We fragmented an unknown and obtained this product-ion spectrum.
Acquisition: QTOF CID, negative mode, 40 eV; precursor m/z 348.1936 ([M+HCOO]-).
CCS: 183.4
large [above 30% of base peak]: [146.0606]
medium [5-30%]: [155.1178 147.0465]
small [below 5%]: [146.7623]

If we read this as [M+HCOO]-, the neutral should be 348.1936 - 44.9982 = 303.1954 Da.
For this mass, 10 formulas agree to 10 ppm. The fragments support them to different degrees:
C10H25N9S +0.1 ppm, 14%
C14H26FN3O3 -1.4 ppm, 14%
C17H25N3O2 +2.4 ppm, 97%
C12H26ClN7 +5.2 ppm, 7%
C10H22FN9O +7.5 ppm, 14%
Of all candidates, C17H25N3O2 explains the product ions best (+2.4 ppm, RDBE 7).
Product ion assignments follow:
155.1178 C8H15N2O-, loss of C10H11NO3
146.0606 C9H8NO-, loss of C9H18N2O3
Interpreted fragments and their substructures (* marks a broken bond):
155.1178 *NC(=O)NCCC1CCCC1
146.0606 *CCc1cccc(C(N)=O)c1
Answer: C17H25N3O2, NC(=O)c1cccc(CCNC(=O)NCCC2CCCC2)c1
